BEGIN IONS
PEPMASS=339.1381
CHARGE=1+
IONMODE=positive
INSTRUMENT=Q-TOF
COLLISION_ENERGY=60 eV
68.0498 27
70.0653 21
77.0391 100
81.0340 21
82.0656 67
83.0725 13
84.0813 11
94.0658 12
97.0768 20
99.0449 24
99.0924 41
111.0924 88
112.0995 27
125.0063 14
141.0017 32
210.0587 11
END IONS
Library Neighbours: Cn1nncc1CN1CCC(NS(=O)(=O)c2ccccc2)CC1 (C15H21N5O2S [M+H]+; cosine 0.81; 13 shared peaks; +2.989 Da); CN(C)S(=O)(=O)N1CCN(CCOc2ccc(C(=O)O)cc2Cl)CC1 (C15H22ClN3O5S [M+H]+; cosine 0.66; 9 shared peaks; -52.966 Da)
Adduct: [M+H]+
Neutral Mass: 338.1300
Formula: C16H22N2O4S
Fragments: 111.0924 C6H11N2+, 82.0656 C5H8N+, 77.0391 C6H5+
Rdbe: 7
Smiles: C(N1CCCN(S(=O)(=O)c2ccccc2)CC1)C1(C(=O)O)CC1
